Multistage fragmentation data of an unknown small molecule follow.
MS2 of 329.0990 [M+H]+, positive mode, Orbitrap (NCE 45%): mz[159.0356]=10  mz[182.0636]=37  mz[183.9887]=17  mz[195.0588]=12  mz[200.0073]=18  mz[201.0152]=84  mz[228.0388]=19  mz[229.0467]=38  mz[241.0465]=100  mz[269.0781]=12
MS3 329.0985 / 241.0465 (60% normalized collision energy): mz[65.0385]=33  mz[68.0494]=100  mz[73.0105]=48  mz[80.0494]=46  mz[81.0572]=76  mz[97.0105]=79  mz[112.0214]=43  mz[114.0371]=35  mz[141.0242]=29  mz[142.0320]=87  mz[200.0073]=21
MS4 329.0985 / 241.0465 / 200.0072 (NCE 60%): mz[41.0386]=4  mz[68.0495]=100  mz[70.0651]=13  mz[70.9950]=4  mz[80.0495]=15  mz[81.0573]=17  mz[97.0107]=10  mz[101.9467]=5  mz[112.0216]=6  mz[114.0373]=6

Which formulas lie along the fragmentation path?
C14H21N2O3S2+, minus C4H8O2 gives C10H13N2OS2+, minus C3H5 gives C7H8N2OS2+
formula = C14H20N2O3S2
smiles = CCC(Sc1nc2c(c(=O)n1CC)SC(C)C2)C(=O)OC
